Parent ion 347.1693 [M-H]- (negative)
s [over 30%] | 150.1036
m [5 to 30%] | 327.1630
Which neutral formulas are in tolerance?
C18H22F2N4O (+1.2 ppm), C15H29ClN4OS (+4.4 ppm), C12H25ClN8O2 (-6.7 ppm), C9H26ClFN8O3 (-10.0 ppm); 46 CHNOPSFCl formulas within 10 ppm
Give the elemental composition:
C18H22F2N4O
Detected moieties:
urea, benzene ring, piperidine, pyrazole, aryl fluoride
Canonical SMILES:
CC(CNC(=O)N1CCC(c2ccn[nH]2)CC1)c1ccc(F)cc1F
Which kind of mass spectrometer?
Bruker timsTOF Pro 2
Which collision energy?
20 eV
Collision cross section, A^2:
177.3
